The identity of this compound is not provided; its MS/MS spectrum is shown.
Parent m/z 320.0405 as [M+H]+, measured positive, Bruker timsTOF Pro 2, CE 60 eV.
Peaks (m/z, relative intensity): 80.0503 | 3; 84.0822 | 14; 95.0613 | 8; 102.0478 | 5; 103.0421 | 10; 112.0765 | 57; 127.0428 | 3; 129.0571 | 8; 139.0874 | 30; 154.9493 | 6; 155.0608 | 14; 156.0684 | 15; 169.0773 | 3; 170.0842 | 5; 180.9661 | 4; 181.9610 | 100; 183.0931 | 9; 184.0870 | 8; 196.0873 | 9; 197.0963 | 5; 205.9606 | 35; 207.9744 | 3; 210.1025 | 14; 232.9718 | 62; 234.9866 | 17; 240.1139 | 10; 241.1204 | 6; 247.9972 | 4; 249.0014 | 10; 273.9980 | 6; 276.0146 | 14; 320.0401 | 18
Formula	C14H14BrN3O
Smiles	Brc1ccc(-c2nccc(N3CCOCC3)n2)cc1
